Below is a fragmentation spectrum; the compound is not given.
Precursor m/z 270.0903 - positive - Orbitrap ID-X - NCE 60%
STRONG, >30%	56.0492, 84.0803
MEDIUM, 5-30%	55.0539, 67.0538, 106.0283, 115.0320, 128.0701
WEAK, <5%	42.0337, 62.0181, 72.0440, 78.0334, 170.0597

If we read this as [M+H]+, the neutral should be 270.0903 - 1.0073 = 269.0830 Da.
14 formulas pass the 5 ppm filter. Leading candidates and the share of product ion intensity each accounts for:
C9H17FNO5P +0.7 ppm, 87%
C11H15N3O3S -1.4 ppm, 98%
C13H16ClNO3 +4.3 ppm, 90%
C12H16NO4P +4.9 ppm, 90%
Peak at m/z 115.0320: consistent with C4H7N2S+ from C11H15N3O3S, impossible for C13H16ClNO3.
Top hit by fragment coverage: C11H15N3O3S [-1.4 ppm, RDBE 6]
Peak-by-peak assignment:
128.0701 C6H10NO2+, loss of C5H6N2OS
115.0320 C4H7N2S+, loss of C7H9NO3
84.0803 C5H10N+, loss of C6H6N2O3S; tetrahydropyridinium (piperidine type)
78.0334 C5H4N+, loss of C6H12N2O3S
72.0440 C3H6NO+, loss of C8H10N2O2S
67.0538 C5H7+, loss of C6H9N3O3S
56.0492 C3H6N+, loss of C8H10N2O3S
55.0539 C4H7+, loss of C7H9N3O3S
42.0337 C2H4N+, loss of C9H12N2O3S
Answer: C11H15N3O3S, C(=O)(O)C1CCCN(C(=O)c2snnc2CC)C1
